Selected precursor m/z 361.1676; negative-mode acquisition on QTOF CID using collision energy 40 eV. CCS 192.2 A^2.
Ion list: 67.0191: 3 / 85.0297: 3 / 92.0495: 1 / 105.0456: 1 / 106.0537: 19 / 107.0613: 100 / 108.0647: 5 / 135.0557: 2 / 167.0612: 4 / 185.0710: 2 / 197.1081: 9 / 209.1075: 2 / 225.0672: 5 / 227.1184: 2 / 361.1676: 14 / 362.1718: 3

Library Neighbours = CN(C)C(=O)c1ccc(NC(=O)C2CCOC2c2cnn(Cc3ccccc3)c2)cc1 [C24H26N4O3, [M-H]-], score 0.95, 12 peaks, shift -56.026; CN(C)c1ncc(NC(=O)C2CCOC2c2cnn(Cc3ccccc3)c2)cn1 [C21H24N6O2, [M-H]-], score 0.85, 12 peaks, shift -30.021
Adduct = [M-H]-
Formula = C21H22N4O2
Fragments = 225.0672 C13H9N2O2-, 197.1081 C13H13N2-, 167.0612 C11H7N2-, 107.0613 C6H7N2-, 106.0537 C6H6N2-
Groups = amide, benzene ring, pyridine, pyrazole
Smiles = Cc1cc(NC(=O)C2CCOC2c2cnn(Cc3ccccc3)c2)ccn1
Name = (2S,3S)-2-(1-benzyl-1H-pyrazol-4-yl)-N-(2-methylpyridin-4-yl)oxolane-3-carboxamide
